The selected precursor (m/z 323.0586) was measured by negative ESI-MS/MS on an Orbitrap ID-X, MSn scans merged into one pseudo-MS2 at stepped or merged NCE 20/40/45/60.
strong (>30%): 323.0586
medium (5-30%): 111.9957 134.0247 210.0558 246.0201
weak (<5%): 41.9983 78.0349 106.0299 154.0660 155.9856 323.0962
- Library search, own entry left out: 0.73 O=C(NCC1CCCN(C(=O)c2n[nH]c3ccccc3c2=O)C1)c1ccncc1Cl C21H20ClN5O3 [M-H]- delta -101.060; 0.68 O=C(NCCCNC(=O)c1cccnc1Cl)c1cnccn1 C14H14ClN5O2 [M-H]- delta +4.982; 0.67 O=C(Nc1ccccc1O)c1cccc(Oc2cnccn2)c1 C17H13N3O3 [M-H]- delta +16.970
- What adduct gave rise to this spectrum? [M-H]-
- Possible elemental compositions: C18H13ClN2O2 (-2.1 ppm), C11H12F4N4OS (-2.8 ppm), C7H15ClF2N4O6 (+3.3 ppm), C13H10F2N4O4 (-3.5 ppm), C12H18Cl2N2O4 (+4.7 ppm); 45 CHNOPSFCl formulas within 5 ppm
- Which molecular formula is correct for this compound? C18H13ClN2O2
- Which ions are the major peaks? 246.0201 C12H7ClN2O2-; 210.0558 C13H8NO2-; 134.0247 C7H4NO2-; 111.9957 C5H3ClN-; 41.9983 CNO-
- Proposed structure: O=C(Nc1ccc(Oc2ccccc2)cc1)c1ccnc(Cl)c1
- Compound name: 2-chloro-N-(4-phenoxyphenyl)isonicotinamide
